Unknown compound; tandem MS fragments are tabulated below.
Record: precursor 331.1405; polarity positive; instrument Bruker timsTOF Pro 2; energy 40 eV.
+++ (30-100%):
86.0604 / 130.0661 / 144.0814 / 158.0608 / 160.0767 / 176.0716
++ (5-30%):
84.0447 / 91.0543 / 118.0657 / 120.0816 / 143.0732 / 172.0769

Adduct [M+H]+ -> M = 331.1405 - 1.0073 = 330.1332 Da
10 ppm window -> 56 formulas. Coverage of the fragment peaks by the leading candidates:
C16H18N4O4 +1.3 ppm, 100%
C10H19N8O3P +4.4 ppm, 100%
C14H15FN8O -6.2 ppm, 100%
Tie-break: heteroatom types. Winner C16H18N4O4 (+1.3 ppm, RDBE 10); runner-up C10H19N8O3P needs more element kinds.
Observed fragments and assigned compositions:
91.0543 C7H7+, loss of C9H12N4O4
86.0604 C4H8NO+, loss of C12H11N3O3
84.0447 C4H6NO+, loss of C12H13N3O3
Fragment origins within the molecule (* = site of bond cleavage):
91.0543 *c1cccc(C)c1
86.0604 *C1COCCN1*
84.0447 *C1COCCN1*
Final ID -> Cc1cccc(-n2cc(C(=O)N3CCOCC3CC(=O)O)nn2)c1 | C16H18N4O4
